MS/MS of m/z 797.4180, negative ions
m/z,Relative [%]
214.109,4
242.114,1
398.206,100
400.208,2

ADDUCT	[2M-H]-
NEUTRAL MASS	399.2131
FORMULA	C18H25N9O2
FRAGMENTS	398.206 C18H24N9O2-, 214.109 C11H12N5-
SMILES	OCC1(Cn2cnc3c(N4CCCC(c5nnn[nH]5)C4)ncnc32)CCOCC1
NAME	[4-({6-[3-(1H-1,2,3,4-tetrazol-5-yl)piperidin-1-yl]-9H-purin-9-yl}methyl)oxan-4-yl]methanol
INSTRUMENT	Bruker timsTOF Pro 2
COLLISION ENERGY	60 eV
CCS	271.4
